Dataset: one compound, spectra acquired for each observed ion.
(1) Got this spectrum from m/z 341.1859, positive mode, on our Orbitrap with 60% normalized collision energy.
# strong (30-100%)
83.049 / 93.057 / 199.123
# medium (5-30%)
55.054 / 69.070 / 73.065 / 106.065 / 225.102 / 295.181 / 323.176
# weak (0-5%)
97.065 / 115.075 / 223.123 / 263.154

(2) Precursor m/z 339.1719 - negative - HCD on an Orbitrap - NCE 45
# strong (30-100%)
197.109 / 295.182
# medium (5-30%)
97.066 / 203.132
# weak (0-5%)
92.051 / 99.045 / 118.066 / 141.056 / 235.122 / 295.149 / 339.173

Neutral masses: 340.1786 from 341.1859 as [M+H]+, 340.1792 from 339.1719 as [M-H]-.
1. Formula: C20H24N2O3
2. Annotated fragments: from the [M+H]+ precursor, 323.176 C20H23N2O2+, 225.102 C14H13N2O+, 199.123 C13H15N2+, 93.057 C6H7N+, 83.049 C5H7O+
3. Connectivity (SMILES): c1ccc(NC(=O)CC(C)(C)CC(=O)O)cc1CCc1ccncc1
